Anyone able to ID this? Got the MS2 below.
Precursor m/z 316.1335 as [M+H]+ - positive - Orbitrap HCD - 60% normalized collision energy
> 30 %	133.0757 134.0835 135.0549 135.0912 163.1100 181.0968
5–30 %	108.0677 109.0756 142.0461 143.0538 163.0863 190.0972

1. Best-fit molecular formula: C13H21N3O4S
2. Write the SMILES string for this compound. CCCS(=O)(=O)N1CCCC(c2nc(C(=O)O)c(C)[nH]2)C1
